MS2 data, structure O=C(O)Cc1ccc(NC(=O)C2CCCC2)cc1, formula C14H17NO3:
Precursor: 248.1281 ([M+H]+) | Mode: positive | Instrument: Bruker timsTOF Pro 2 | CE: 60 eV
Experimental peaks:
(69.071,2.5)|(77.040,14.1)|(79.055,9.7)|(93.059,2.8)|(106.066,100.0)
Collision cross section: 162.8
